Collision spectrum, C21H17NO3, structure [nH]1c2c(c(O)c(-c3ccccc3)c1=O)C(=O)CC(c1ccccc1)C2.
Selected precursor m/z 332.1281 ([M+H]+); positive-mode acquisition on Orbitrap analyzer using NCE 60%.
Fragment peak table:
> 30 %: 131.0491 [C9H7O+]
5–30 %: 91.0540 [C7H7+] 103.0541 [C8H7+] 129.0698 [C10H9+] 144.0808 [C10H10N+] 172.0760 [C11H10NO+] 214.0867 [C13H12NO2+] 232.0973
≤ 5 %: 42.0338 143.0728 [C10H9N+] 145.0647 [C10H9O+] 155.0489 158.0965 [C11H12N+] 186.0917 [C12H12NO+] 212.0712 [C13H10NO2+] 223.0631 [C14H9NO2+] 276.1387 [C19H18NO+]
